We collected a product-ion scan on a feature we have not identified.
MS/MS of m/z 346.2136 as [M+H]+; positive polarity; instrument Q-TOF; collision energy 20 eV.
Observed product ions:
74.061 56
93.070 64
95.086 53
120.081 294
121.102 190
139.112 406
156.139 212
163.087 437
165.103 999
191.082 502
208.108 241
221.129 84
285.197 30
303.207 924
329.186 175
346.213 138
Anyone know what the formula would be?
C19H27N3O3
Please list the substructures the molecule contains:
amide; urea; benzene ring
What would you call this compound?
2-(carbamoylamino)-N-{6-oxaspiro[4.5]decan-9-yl}-3-phenylpropanamide
Putative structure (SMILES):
NC(=O)NC(Cc1ccccc1)C(=O)NC1CCOC2(CCCC2)C1
